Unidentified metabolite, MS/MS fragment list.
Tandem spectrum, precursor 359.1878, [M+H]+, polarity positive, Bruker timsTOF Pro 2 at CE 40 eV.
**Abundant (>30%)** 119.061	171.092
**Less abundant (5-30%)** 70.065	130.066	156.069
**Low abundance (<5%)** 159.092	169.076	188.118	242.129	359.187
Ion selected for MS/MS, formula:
C22H23N4O+
Annotated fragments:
171.092 C11H11N2+; 156.069 C10H8N2+; 130.066 C9H8N+; 119.061 C7H7N2+; 70.065 C4H8N+
What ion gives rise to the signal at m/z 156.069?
C10H8N2+
Can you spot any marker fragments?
70.065 = pyrrolinium (proline/pyrrolidine immonium)
What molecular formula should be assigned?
C22H22N4O
Hydrogen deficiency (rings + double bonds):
14
Top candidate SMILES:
O=C(CCn1ccc2ccccc21)N1CCCC1c1nc2ccccc2[nH]1
Can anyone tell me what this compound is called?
1-[2-(1H-1,3-benzodiazol-2-yl)pyrrolidin-1-yl]-3-(1H-indol-1-yl)propan-1-one
